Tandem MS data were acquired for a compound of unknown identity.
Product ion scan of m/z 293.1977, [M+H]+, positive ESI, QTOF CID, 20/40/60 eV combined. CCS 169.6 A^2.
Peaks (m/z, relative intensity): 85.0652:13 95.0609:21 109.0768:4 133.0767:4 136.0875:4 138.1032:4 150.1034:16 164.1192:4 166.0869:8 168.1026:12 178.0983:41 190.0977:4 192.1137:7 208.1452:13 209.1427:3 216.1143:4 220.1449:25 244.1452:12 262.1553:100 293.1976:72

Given [M+H]+, one obtains M = 293.1977 - 1.0073 = 292.1904 Da.
Entry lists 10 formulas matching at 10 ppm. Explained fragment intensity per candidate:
C15H24N4O2 +1.7 ppm, 95%
C13H29N2O3P -4.0 ppm, 81%
C8H21FN10O +7.0 ppm, 87%
Consensus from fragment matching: C15H24N4O2 (+1.7 ppm error, RDBE 6).
Working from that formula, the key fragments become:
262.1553 C14H20N3O2+, loss of methylamine (CH5N)
244.1452 C14H18N3O+, loss of CH7NO
220.1449 C12H18N3O+, loss of C3H7NO
208.1452 C11H18N3O+, loss of C4H7NO
178.0983 C9H12N3O+, loss of C6H13NO
168.1026 C9H14NO2+, loss of C6H11N3
150.1034 C8H12N3+, loss of C7H13NO2
95.0609 C5H7N2+, loss of C10H18N2O2
85.0652 C5H9O+, loss of C10H16N4O
Output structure CN1C(=O)CCC(NC2CCCOC2)C1c1ccnn1C, formula C15H24N4O2.
